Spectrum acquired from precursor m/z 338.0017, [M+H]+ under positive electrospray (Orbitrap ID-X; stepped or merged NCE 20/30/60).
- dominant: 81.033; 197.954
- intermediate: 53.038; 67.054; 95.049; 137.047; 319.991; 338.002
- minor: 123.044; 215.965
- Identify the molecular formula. C14H12BrNO4
- Assigned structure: o1cccc1CCC(=O)Nc1cc(Br)cc(C(=O)O)c1
